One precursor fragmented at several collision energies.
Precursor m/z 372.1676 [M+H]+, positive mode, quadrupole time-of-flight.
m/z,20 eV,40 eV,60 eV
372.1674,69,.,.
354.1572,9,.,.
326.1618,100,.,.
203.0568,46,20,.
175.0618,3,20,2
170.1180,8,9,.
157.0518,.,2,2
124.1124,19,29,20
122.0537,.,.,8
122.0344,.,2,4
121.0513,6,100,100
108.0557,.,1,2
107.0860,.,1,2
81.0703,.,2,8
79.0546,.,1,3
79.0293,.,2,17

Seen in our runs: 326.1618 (C17H20N5O2+) tops the low-energy scan, 121.0513 (C5H5N4+) tops the high-energy scan.
{"fragments": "326.1618 C17H20N5O2+; 203.0568 C9H7N4O2+; 175.0618 C8H7N4O+; 124.1124 C8H14N+; 121.0513 C5H5N4+; 79.0293 C4H3N2+", "formula": "C18H21N5O4", "name": "1-{3-[3-(pyrimidin-2-yl)-1,2,4-oxadiazol-5-yl]propanoyl}-octahydro-1H-indole-2-carboxylic acid", "smiles": "O=C(O)C1CC2CCCCC2N1C(=O)CCc1nc(-c2ncccn2)no1"}
